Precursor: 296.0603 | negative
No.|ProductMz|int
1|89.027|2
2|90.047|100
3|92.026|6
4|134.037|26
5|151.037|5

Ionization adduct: [M-H]-. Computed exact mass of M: 297.0671. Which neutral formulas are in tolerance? C10H17Cl2F4N (+0.5 ppm), C13H15NO5S (+1.6 ppm), C13H16ClN3OS (-9.0 ppm); 46 CHNOPSFCl formulas within 10 ppm. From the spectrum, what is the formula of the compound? C13H15NO5S. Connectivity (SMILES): COC(=O)c1ccc(S(=O)(=O)CC(=O)NC2CC2)cc1. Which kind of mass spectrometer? Bruker timsTOF Pro 2. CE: 60 eV. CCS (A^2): 174.2.
